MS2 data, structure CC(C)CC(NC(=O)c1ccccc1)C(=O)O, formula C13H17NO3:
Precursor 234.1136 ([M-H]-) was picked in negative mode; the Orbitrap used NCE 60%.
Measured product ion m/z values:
m=41.998 i=759,
m=66.034 i=836,
m=82.065 i=999
